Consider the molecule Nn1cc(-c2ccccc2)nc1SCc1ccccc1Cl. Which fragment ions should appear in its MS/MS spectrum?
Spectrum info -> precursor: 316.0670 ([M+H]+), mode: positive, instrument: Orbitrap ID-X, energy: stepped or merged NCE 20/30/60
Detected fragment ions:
strong [over 30%] at m/z 125.0150, 316.0667, 191.0510.
medium [5 to 30%] at m/z 117.0570, 175.0323, 174.0244, 147.0133.
weak [up to 5%] at m/z 148.0212, 257.0839, 89.0382, 116.0490, 103.0413.
